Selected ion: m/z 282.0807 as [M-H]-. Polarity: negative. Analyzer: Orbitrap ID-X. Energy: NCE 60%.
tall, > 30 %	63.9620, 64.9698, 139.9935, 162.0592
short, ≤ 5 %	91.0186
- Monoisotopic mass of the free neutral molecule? 283.0878
- Candidate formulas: C13H17NO4S (+0.5 ppm), C11H19F2NOS2 (+1.3 ppm), C12H15FN3O2P (-2.2 ppm); 14 CHNOPSFCl formulas within 5 ppm
- What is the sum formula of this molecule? C13H17NO4S
- Major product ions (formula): 162.0592 C6H12NO2S-; 139.9935 C6H4O2S-; 64.9698 HO2S-; 63.9620 O2S-
- Can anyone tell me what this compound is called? 4-[(4-methylpiperidin-1-yl)sulfonyl]benzoic acid
- Suggested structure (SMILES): CC1CCN(S(=O)(=O)c2ccc(C(=O)O)cc2)CC1
